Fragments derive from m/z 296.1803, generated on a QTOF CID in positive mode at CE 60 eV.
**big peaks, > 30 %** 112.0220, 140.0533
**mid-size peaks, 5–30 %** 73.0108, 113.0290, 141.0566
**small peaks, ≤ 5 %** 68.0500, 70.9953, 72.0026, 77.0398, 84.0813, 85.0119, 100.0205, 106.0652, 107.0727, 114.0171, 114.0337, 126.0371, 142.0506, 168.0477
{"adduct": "[M+H]+", "formula": "C15H25N3OS", "fragments": "168.0477 C8H10NOS+; 140.0533 C7H10NS+; 112.0220 C5H6NS+", "smiles": "Cc1csc(CCCC(=O)N2CCC(N(C)C)CC2)n1"}
